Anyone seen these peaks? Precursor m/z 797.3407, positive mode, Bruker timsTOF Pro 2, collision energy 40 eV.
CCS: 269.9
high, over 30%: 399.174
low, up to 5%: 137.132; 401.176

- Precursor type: [2M+H]+
- What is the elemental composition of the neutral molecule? C22H26N2O3S
- What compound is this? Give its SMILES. CC1(C)CC2CC(C)(CN2C(=O)CN2c3cccc4cccc(c34)S2(=O)=O)C1
